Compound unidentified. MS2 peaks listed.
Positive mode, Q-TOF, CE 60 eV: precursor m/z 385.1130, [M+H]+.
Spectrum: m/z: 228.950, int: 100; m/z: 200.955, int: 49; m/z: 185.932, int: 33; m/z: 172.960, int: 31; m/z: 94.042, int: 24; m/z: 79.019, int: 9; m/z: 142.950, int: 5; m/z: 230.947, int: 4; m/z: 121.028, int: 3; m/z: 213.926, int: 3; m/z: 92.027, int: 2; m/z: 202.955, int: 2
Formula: C17H25BrN2O3. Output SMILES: CCCOc1c(Br)cc(C(=O)N2CCCC(NC)C2)cc1OC.
